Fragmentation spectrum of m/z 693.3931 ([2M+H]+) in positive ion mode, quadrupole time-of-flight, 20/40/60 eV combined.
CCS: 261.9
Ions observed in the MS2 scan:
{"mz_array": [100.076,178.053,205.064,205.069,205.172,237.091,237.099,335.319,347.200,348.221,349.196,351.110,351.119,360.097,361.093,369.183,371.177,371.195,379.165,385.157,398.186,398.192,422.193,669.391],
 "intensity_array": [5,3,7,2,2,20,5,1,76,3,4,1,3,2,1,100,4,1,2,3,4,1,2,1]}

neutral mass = 346.1926
precursor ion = C32H61N4O8S2+
formula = C16H30N2O4S
smiles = COC1CC(C(=O)N(C)C(C)C2CCCCC2)N(S(C)(=O)=O)C1
